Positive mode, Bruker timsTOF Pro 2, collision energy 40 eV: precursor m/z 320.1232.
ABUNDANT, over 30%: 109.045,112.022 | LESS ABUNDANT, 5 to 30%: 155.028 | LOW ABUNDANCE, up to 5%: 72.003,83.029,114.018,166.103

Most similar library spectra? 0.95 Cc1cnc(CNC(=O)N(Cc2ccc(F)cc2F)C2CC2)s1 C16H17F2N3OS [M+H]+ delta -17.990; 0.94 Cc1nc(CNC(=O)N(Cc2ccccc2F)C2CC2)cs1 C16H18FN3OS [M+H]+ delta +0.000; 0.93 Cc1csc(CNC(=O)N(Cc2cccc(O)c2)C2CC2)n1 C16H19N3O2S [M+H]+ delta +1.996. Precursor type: [M+H]+. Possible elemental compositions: C9H18N7O4P (+0.4 ppm), C18H22ClNS (-0.7 ppm), C16H18FN3OS (+1.4 ppm), C9H19F2N3O7 (-10.0 ppm); 49 CHNOPSFCl formulas within 10 ppm. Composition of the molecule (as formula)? C16H18FN3OS. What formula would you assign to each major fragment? 155.028 C6H7N2OS+, 112.022 C5H6NS+, 109.045 C7H6F+. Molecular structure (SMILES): C1(N(Cc2ccccc2F)C(=O)NCc2nc(C)cs2)CC1.
